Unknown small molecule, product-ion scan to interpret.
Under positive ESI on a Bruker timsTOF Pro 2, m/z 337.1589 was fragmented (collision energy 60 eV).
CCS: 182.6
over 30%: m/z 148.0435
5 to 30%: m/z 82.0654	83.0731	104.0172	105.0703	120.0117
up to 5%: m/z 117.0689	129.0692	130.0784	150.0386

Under [M+H]+, neutral M equals 337.1589 - 1.0073 = 336.1516 Da.
Mass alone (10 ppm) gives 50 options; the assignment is C17H24N2O3S, error +2.6 ppm, RDBE 7.
Fragment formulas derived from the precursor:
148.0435 C5H10NO2S+, loss of C12H15NO
130.0784 C10H10+, loss of C7H15N2O3S
120.0117 C3H6NO2S+, loss of C14H19NO
105.0703 C8H9+, loss of C9H16N2O3S
104.0172 C3H6NOS+, loss of C14H19NO2
83.0731 C5H9N+, loss of C12H16NO3S
82.0654 C5H8N+, loss of C12H17NO3S
Observed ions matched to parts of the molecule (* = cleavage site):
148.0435 *CN1CCS(=O)(=O)CC1
130.0784 *CCC(*)c1cccc(C)c1
105.0703 *C(*)c1cccc(C)c1
Answer: 4-{2-[2-(3-methylphenyl)pyrrolidin-1-yl]-2-oxoethyl}-1lambda6-thiomorpholine-1,1-dione; C17H24N2O3S; C1CS(=O)(=O)CCN1CC(=O)N1CCCC1c1cccc(C)c1
